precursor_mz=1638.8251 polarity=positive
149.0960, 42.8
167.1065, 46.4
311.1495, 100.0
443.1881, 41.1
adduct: [M+NH4]+
formula: C78H124O35
fragments: 167.1065 C10H15O2+, 149.0960 C10H13O+
rdbe: 17
class: Lipids and lipid-like molecules > Prenol lipids > Terpene glycosides
smiles: C=CC(C)(O)CCC=C(C)C(=O)OC1C(O)C(CO)OC(OC(=O)C23CCC(C)(C)CC2C2=CCC4C5(C)CCC(OC6OC(COC7OCC(O)C(O)C7OC7OCC(O)C(O)C7O)C(O)C(O)C6O)C(C)(C)C5CCC4(C)C2(C)CC3)C1OC1OC(C)C(OC2OCC(O)C(OC3OCC(O)C(O)C3O)C2O)C(O)C1O
reported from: Gleditsia sinensis
instrument: Orbitrap ID-X
collision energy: NCE 20
